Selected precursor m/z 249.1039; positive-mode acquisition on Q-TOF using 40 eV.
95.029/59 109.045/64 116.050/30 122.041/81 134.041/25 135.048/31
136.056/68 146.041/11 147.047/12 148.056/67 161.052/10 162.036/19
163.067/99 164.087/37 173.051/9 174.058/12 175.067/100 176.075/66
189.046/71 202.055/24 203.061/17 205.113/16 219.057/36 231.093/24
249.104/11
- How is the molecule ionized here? [M+H]+
- Formula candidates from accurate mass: C14H17O2P (0.0 ppm), C13H13FN2O2 (+2.1 ppm), C8H16N4O3S (+9.3 ppm); 17 CHNOPSFCl formulas within 10 ppm
- Formula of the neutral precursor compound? C13H13FN2O2
- State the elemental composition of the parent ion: C13H14FN2O2+
- Determine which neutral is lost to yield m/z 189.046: C3H8O
- Assigned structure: CCCc1c(C(=O)O)cnn1-c1cccc(F)c1
